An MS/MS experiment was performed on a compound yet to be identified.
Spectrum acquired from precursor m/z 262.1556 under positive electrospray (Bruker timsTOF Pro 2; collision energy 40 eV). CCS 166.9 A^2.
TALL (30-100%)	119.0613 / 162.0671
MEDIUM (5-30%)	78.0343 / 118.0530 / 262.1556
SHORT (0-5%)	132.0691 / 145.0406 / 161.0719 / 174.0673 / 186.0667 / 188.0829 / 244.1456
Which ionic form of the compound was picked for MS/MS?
[M+H]+
Which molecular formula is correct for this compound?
C14H19N3O2
Predicted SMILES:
CC(C)CC(CO)NC(=O)c1cnc2ccccn12
Any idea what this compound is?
N-(1-hydroxy-4-methylpentan-2-yl)imidazo[1,2-a]pyridine-3-carboxamide
